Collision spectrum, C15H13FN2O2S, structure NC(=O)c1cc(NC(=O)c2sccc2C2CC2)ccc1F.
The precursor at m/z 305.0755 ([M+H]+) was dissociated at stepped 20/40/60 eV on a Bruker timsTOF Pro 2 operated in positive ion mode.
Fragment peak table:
[77.039, 126][C6H5+]  [79.055, 262]  [97.011, 103]  [123.027, 999]  [125.033, 115]  [151.022, 462]  [164.015, 49][C8H3FNO2+]  [204.028, 52][C11H7FNS+]  [232.023, 197][C12H7FNOS+]  [288.049, 555][C15H11FNO2S+]  [290.048, 45]  [305.076, 805][C15H14FN2O2S+]
Collision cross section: 165.5
